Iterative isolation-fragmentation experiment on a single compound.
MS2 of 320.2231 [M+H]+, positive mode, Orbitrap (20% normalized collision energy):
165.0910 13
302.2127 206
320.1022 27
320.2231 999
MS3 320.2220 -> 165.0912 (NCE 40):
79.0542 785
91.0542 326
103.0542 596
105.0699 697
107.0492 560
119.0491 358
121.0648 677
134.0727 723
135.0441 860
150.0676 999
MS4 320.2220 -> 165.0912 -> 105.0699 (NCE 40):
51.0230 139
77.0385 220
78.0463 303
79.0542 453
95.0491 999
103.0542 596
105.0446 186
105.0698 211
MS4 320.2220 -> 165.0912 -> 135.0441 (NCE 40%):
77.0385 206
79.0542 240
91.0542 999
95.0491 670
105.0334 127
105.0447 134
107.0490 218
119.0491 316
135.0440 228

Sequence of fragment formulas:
C19H30NO3+ -(C9H17NO)-> C10H13O2+ -(C2H4O2)-> C8H9+
C19H30NO3+ -(C9H17NO)-> C10H13O2+ -(C2H6)-> C8H7O2+
Question: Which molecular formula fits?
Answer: C19H29NO3
Question: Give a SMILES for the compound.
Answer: COc1cc2c(cc1OC)C1CC(O)C(CC(C)C)CN1CC2
